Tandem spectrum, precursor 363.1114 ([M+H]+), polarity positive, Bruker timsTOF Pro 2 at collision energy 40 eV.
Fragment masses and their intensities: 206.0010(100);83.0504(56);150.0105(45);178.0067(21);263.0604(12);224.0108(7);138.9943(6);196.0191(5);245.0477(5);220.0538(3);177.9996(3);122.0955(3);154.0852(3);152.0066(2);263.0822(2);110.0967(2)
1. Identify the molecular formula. C18H19ClN2O4
2. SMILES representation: CC1CN(C(=O)c2coc(-c3ccccc3Cl)n2)CC2(CCOC2)O1
